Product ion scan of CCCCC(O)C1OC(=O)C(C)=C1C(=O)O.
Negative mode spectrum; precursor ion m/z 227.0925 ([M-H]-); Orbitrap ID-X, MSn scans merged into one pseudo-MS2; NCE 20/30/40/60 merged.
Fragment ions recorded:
41.0031 7
43.0188 2
51.0239 15
67.0188 23
69.0344 100
85.0294 2
97.0294 59
121.1021 5
141.0192 11
227.0919 4
